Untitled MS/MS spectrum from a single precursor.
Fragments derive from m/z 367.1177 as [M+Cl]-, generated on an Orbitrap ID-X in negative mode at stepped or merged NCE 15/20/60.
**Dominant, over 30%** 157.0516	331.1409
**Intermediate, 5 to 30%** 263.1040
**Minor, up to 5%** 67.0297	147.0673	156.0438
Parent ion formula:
C17H16ClN8-
m/z 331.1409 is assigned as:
C17H15N8-
Which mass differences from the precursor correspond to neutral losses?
ClH (hydrogen chloride) to 331.1409
What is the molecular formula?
C17H16N8
Which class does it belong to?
Organoheterocyclic compounds / Benzimidazoles
Which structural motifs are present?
aniline nitrogen, benzene ring, imidazole, pyrazole, pyrimidine
Identify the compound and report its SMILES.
c1cc(Nc2cc(C3CC3)[nH]n2)nc(Nc2ccc3nc[nH]c3c2)n1
